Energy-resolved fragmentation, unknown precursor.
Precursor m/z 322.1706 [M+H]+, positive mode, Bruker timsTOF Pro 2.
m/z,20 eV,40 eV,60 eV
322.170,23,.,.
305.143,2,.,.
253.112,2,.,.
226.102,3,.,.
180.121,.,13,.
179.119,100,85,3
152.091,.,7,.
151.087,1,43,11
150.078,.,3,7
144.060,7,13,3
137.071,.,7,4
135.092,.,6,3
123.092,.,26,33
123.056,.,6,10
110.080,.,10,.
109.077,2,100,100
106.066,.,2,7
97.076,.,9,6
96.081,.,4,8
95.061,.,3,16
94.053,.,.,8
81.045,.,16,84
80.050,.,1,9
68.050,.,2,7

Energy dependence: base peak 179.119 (C10H15N2O+) at low CE -> 109.077 (C6H9N2+) at high CE.
fragments: 179.119 C10H15N2O+; 151.087 C8H11N2O+; 144.060 C5H10N3S+; 123.092 C7H11N2+; 109.077 C6H9N2+; 95.061 C5H7N2+; 81.045 C4H5N2+
formula: C15H23N5OS
smiles: CCn1cc(C2OCCCC2Nc2nc(C(C)C)ns2)cn1
